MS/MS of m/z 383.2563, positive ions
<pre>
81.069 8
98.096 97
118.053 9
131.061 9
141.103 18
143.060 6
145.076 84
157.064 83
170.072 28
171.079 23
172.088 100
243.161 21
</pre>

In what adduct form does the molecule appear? [M+H]+
Possible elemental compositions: C21H30N6O (+2.4 ppm), C21H38N2S2 (+3.6 ppm), C15H35FN6O2S (-9.4 ppm); 36 CHNOPSFCl formulas within 10 ppm
Based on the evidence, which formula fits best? C21H30N6O
Main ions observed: 243.161 C14H19N4+, 172.088 C10H10N3+, 170.072 C10H8N3+, 145.076 C9H9N2+, 141.103 C7H13N2O+, 118.053 C7H6N2+, 98.096 C6H12N+, 81.069 C6H9+
Identify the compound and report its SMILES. CC1(C)Cc2c(cnn2-c2ccncc2)CN(C(=O)NC2CCCCNC2)C1
Instrument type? Bruker timsTOF Pro 2
Collision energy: 60 eV
CCS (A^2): 199.8
